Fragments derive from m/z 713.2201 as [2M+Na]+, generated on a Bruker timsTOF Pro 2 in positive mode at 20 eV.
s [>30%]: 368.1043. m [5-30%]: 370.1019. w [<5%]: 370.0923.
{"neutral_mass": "345.1147", "formula": "C17H19N3O3S", "rdbe": "10"}
